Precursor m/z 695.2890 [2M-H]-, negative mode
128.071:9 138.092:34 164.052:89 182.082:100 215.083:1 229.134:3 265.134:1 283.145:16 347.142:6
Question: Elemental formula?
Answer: C18H21FN2O4
Question: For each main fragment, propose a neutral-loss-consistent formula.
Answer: 182.082 C9H12NO3-; 164.052 C9H7FNO-; 138.092 C8H12NO-
Question: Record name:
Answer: 1-[3-(6-fluoro-2-oxo-1,2,3,4-tetrahydroquinolin-1-yl)propanoyl]piperidine-3-carboxylic acid
Question: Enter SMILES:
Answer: O=C(O)C1CCCN(C(=O)CCN2C(=O)CCc3cc(F)ccc32)C1
Question: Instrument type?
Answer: Bruker timsTOF Pro 2
Question: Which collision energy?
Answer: 60 eV
Question: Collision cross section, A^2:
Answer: 247.1
